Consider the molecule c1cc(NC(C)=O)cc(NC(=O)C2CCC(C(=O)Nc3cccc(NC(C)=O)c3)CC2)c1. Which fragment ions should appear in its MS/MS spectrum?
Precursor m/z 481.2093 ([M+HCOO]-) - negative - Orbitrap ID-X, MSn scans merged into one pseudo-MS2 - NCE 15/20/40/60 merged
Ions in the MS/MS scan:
strong (>30%): 107.0611 149.0713 285.1230 435.2013
medium (5-30%): 109.0654 133.0402 175.0504 243.1126
weak (<5%): 41.9982 215.1178 225.1022 257.1283
